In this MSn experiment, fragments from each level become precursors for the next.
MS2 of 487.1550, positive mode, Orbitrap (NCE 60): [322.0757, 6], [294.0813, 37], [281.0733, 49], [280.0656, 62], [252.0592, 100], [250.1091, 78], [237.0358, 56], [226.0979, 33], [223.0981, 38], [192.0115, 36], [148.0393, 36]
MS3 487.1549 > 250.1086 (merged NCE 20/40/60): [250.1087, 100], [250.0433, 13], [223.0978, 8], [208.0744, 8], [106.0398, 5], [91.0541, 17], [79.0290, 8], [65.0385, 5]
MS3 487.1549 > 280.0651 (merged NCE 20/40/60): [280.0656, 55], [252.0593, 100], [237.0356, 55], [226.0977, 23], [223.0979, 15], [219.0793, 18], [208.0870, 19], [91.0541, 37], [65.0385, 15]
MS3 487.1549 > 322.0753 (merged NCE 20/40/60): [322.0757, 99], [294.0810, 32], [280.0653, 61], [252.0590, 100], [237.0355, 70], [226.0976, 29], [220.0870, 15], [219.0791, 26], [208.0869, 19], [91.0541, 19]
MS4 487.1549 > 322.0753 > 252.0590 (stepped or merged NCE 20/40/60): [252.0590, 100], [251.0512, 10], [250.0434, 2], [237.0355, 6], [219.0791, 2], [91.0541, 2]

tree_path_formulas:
C25H23N6O3S+ -(C11H11NO3S)-> C14H12N5+
C25H23N6O3S+ -(C11H13NO3)-> C14H10N5S+
C25H23N6O3S+ -(C9H11NO2)-> C16H12N5OS+
{"adduct": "[M+H]+", "formula": "C25H22N6O3S", "smiles": "CCOC(=O)c1ccccc1NC(=O)CSc1nnc2c3cc(-c4ccc(C)cc4)nn3ccn12"}
